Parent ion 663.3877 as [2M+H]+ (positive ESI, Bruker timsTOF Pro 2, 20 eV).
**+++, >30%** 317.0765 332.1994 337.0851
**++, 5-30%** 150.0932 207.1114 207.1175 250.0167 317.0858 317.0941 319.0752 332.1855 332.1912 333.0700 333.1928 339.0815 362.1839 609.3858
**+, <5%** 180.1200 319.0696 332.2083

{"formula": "C18H25N3O3", "precursor_ion": "C36H51N6O6+", "smiles": "O=C(NCC(=O)N1CC(CO)c2ccccc21)NC1CCCCC1"}
